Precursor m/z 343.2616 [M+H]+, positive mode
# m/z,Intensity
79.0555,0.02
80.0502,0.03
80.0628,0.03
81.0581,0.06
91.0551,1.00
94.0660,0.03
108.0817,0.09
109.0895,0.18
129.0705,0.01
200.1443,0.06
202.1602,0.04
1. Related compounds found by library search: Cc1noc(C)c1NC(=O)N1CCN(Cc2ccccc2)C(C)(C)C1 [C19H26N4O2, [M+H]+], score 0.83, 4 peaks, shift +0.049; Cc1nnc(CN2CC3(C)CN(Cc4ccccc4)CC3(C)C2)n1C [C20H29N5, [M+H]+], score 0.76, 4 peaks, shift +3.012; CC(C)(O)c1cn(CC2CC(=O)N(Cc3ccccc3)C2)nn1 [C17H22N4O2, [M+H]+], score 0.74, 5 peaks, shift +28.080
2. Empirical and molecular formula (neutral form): C19H30N6
3. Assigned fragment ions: 200.1443 C14H18N+, 109.0895 C7H11N+, 108.0817 C7H10N+, 91.0551 C7H7+, 81.0581 C5H7N+
4. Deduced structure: CC(c1nnnn1C)N(C)CC1(C)CCN(Cc2ccccc2)CC1
5. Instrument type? Bruker timsTOF Pro 2
6. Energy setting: 60 eV
7. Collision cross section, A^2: 179.4
